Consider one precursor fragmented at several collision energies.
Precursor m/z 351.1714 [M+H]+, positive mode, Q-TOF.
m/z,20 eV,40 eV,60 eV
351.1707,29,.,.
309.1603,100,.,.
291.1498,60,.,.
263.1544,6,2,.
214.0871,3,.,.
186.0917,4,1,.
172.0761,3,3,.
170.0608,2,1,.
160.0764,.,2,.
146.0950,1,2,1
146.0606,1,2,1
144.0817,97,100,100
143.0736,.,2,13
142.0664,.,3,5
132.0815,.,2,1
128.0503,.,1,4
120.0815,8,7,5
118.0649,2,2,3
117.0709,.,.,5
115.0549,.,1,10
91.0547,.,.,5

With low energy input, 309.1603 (C19H21N2O2+) is the prominent product ion; with high energy input, 144.0817 (C10H10N+) is.
Question: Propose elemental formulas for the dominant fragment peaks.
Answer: 309.1603 C19H21N2O2+, 291.1498 C19H19N2O+, 144.0817 C10H10N+, 143.0736 C10H9N+
Question: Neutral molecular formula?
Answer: C21H22N2O3
Question: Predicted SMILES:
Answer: CC(=O)OCCc1cccc(NC(=O)Cc2c[nH]c3cccc(C)c23)c1
